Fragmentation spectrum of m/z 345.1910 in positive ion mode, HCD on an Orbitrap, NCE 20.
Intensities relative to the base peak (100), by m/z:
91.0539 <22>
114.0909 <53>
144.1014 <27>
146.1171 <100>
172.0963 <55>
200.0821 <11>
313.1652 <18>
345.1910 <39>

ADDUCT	[M+H]+
FORMULA	C18H24N4O3
SMILES	COCC1CC(OC)CN1C(=O)Nc1cnn(Cc2ccccc2)c1
